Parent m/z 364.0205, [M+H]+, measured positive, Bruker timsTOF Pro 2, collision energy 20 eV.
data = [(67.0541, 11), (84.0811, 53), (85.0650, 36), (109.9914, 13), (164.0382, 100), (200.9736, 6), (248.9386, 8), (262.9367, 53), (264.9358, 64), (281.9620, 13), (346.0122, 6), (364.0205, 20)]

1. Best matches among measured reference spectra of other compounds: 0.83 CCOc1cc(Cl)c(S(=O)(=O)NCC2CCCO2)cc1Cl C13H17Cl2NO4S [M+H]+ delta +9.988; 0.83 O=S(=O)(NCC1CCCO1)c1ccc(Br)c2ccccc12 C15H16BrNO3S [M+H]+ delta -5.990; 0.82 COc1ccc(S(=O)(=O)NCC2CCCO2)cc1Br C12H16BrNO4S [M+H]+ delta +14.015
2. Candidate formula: C13H18BrNO4S
3. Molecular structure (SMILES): COc1cc(C)c(Br)cc1S(=O)(=O)NCC1CCCO1
